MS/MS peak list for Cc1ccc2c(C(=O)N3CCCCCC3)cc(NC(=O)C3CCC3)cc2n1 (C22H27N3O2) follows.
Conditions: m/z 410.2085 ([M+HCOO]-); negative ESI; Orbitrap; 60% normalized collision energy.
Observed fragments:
44.998  311 | 157.077  22 | 211.088  38
238.075  42 | 280.146  29 | 282.161  248
336.172  999 | 364.203  502
